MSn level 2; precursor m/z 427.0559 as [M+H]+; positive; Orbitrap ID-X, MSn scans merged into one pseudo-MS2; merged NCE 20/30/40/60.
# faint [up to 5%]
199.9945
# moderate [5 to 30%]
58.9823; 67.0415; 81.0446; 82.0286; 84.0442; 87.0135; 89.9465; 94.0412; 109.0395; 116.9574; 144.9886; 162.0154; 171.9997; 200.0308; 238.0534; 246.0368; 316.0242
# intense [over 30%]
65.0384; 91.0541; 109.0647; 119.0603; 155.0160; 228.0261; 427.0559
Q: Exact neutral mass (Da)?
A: 426.0490
Q: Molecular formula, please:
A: C16H18N4O4S3
Q: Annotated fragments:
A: 228.0261 C8H10N3OS2+, 200.0308 C7H10N3S2+, 155.0160 C7H7O2S+, 91.0541 C7H7+, 84.0442 C4H6NO+
Q: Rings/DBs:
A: 10
Q: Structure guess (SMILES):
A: CCSc1nnc(NC(=O)C2CCC(=O)N2S(=O)(=O)c2ccc(C)cc2)s1
Q: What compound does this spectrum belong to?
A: N-[5-(ETHYLSULFANYL)-1,3,4-THIADIAZOL-2-YL]-1-(4-METHYLBENZENESULFONYL)-5-OXOPYRROLIDINE-2-CARBOXAMIDE
